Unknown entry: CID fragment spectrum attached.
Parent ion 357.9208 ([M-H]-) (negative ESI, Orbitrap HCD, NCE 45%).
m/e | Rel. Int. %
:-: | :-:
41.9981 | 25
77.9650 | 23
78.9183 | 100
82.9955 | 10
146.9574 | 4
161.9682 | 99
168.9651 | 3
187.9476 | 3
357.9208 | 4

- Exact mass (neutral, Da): 358.9285
- Ion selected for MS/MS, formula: C12H9BrNO3S2-
- Which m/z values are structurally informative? 78.9183 = bromide; 41.9981 = cyanate
- Elemental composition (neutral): C12H10BrNO3S2
- Structure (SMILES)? O=C(Cc1ccc(Br)cc1)NS(=O)(=O)c1cccs1
